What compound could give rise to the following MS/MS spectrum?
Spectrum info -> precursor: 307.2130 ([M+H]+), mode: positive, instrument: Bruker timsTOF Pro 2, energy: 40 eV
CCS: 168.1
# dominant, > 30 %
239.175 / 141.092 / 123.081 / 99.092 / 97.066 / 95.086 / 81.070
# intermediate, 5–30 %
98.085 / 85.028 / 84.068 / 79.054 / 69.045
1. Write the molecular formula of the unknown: C16H26N4O2
2. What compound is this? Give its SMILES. CN1CCN(C(=O)CCC2CCCCO2)CC1c1ncc[nH]1
